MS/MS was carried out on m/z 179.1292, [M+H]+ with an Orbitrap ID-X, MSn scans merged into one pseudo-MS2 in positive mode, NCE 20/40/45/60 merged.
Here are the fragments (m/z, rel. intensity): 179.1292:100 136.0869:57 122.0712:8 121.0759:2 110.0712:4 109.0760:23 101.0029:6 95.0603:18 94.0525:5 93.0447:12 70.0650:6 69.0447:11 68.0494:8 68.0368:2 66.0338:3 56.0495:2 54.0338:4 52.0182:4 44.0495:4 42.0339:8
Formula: C9H14N4. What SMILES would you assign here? Cc1nccc(N2CCNCC2)n1.
